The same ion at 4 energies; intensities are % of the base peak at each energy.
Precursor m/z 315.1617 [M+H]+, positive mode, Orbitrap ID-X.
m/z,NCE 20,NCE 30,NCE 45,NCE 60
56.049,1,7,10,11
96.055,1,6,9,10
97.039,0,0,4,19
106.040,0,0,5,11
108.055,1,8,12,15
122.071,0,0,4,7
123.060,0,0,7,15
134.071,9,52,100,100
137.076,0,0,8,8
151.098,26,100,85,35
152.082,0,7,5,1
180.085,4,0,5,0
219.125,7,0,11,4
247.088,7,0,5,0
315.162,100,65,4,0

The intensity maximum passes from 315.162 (C17H20FN4O+) at low energy to 134.071 (C7H8N3+) at high energy.
Formula: C17H19FN4O
Smiles: Cc1ccc(CCC(=O)N2CC(Nc3ncccn3)C2)cc1F
